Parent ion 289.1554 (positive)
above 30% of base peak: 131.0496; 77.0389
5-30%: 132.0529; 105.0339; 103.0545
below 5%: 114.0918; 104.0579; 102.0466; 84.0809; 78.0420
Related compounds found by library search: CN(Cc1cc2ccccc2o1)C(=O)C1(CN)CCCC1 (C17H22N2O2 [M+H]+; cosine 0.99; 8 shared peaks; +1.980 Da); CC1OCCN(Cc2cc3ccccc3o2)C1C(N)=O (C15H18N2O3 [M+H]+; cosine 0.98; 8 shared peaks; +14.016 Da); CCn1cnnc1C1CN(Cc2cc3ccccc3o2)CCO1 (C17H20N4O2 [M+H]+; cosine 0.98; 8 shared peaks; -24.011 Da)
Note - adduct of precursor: [M+H]+
Top-ranked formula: C16H20N2O3
Write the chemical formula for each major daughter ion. 131.0496 C9H7O+, 103.0545 C8H7+, 102.0466 C8H6+, 84.0809 C5H10N+, 77.0389 C6H5+
Key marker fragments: 77.0389 = phenyl
Functional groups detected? amide; tertiary amine; benzene ring; morpholine; furan
Which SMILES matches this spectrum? CCN1CCOC(C(=O)NCc2cc3ccccc3o2)C1
So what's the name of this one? N-[(1-benzofuran-2-yl)methyl]-4-ethylmorpholine-2-carboxamide
MS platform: Bruker timsTOF Pro 2
Energy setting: 60 eV
Collision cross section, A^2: 172.4
